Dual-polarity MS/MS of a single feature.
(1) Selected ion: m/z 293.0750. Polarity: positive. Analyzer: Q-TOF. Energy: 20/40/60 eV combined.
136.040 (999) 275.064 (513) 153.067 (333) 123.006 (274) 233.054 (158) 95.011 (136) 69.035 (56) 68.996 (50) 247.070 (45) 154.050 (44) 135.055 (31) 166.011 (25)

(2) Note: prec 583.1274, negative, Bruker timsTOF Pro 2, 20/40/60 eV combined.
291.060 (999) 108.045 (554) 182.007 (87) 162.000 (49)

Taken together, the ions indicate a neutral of 292.0677 from 293.0750 as [M+H]+, 292.0673 from 583.1274 as [2M-H]-.
- Composition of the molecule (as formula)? C11H11F3N2O4
- For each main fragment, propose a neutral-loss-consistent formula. from the [2M-H]- precursor, 291.060 C11H10F3N2O4-, 182.007 C5H3F3NO3-, 162.000 C5H2F2NO3-, 108.045 C6H6NO-
- Compound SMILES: O=C(O)CC(NC(=O)c1cc(C2CC2)on1)C(F)(F)F
- Exam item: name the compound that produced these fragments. 3-[(5-cyclopropyl-1,2-oxazol-3-yl)formamido]-4,4,4-trifluorobutanoic acid
